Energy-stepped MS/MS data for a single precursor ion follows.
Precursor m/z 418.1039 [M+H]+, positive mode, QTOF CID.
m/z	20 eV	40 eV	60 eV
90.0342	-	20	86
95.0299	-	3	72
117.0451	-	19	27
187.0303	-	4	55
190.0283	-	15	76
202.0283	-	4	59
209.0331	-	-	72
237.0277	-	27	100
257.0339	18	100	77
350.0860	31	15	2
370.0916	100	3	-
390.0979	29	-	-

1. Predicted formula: C18H11F4N7O
2. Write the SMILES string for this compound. c1(-n2ncc(C(=O)Nc3cccc(-c4nnn[nH]4)c3)c2C(F)(F)F)ccc(F)cc1
